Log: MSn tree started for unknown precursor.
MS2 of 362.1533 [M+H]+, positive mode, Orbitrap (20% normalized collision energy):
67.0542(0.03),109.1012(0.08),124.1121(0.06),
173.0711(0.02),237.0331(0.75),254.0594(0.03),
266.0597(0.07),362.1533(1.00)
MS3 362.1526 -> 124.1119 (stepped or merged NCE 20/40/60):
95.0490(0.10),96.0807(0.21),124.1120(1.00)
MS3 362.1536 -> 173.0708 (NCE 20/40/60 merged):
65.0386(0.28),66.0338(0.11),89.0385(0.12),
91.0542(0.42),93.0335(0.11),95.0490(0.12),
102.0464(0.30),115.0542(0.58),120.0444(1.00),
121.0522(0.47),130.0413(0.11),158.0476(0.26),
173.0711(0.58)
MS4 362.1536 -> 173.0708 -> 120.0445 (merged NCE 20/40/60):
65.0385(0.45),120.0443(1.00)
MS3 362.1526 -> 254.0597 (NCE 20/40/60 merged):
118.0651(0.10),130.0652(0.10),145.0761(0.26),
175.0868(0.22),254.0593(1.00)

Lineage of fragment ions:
C18H24N3O3S+ -(C10H10N2O3S)-> C8H14N+
C18H24N3O3S+ -(C8H15NO2S)-> C10H9N2O+ -(C3H3N)-> C7H6NO+
C18H24N3O3S+ -(C8H12)-> C10H12N3O3S+
1. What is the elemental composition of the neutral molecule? C18H23N3O3S
2. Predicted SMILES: COc1ccccc1-n1cc(S(=O)(=O)N2CC3(CCCCC3)C2)cn1
3. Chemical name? 2-{[1-(2-methoxyphenyl)-1H-pyrazol-4-yl]sulfonyl}-2-azaspiro[3.5]nonane
